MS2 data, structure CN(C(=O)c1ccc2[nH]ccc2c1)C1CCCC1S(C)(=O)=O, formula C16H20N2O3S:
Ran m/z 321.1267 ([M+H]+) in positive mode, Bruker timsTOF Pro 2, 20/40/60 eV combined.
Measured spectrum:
89.0386 (6%),
116.0498 (49%) "C8H6N+",
144.0448 (100%) "C9H6NO+"
CCS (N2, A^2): 170.1
